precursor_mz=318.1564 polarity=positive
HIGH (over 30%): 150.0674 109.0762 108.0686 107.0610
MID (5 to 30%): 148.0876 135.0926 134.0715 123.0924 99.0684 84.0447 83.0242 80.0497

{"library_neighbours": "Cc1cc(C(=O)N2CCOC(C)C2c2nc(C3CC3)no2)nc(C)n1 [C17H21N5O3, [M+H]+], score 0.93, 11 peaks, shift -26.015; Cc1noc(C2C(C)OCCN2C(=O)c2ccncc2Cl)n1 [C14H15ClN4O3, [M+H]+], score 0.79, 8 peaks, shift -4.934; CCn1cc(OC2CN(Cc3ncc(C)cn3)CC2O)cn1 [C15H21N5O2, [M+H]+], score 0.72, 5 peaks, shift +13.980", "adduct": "[M+H]+", "neutral_mass": "317.1488", "formula": "C15H19N5O3", "smiles": "Cc1cc(C(=O)N2CCOC(C)C2c2nc(C)no2)nc(C)n1", "instrument": "Bruker timsTOF Pro 2", "collision_energy": "60 eV", "ccs": "173.3"}
